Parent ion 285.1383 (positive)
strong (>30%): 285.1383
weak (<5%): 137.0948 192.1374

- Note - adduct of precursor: [M+H]+
- what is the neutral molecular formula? C12H20N4O2S
- Which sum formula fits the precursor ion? C12H21N4O2S+
- Which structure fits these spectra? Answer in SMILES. CCS(=O)(=O)N1CCN(c2cc(C)nc(C)n2)CC1
- Instrument: Orbitrap ID-X
- CE: NCE 20%
